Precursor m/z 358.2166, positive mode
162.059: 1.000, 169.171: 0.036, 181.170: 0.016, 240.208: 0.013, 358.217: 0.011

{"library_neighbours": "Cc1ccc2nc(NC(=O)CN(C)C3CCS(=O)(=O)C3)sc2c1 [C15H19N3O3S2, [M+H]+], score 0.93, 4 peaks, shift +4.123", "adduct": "[M+H]+", "neutral_mass": "357.2086", "formula": "C17H31N3O3S", "precursor_ion": "C17H32N3O3S+", "rdbe": "4", "smiles": "CN(CC(=O)N1CCCN(CC2CCC2)CC1)C1CCS(=O)(=O)C1", "instrument": "Bruker timsTOF Pro 2", "collision_energy": "40 eV", "ccs": "178.7"}
